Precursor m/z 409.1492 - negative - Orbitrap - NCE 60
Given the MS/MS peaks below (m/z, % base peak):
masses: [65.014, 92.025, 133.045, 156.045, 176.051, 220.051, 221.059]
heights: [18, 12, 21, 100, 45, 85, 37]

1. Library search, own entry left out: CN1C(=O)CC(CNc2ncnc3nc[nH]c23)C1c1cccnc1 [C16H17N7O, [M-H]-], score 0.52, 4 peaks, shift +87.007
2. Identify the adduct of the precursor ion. [M-H]-
3. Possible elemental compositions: C19H21F3N4O3 (-0.2 ppm), C12H21F3N10OS (-1.9 ppm), C15H28FN4O4PS (+2.9 ppm); 80 CHNOPSFCl formulas within 5 ppm
4. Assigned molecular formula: C19H21F3N4O3
5. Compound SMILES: O=C(Nc1ccn(CC(=O)N2CCOCC2)n1)c1ccccc1CCC(F)(F)F
